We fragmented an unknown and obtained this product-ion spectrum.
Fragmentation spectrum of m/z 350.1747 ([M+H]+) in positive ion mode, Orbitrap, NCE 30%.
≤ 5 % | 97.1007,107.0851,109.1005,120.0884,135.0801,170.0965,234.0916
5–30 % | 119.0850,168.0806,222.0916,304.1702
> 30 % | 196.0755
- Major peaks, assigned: 304.1702 C21H22NO+, 196.0755 C13H10NO+, 168.0806 C12H10N+
- Suggest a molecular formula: C22H23NO3
- Total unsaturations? 12
- Detected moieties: lactone; amide; benzene ring
- Translate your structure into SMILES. CC12CCC(C(=O)N(c3ccccc3)c3ccccc3)(OC1=O)C2(C)C
